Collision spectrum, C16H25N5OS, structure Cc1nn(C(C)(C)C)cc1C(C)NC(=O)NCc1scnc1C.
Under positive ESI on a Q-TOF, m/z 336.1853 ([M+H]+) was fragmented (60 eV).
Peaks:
68.050 2
80.049 2
82.066 3
83.060 14
85.011 4
86.006 7
95.060 3
100.022 23
109.076 92
112.022 22
113.030 52
152.082 6
155.028 100
172.055 4
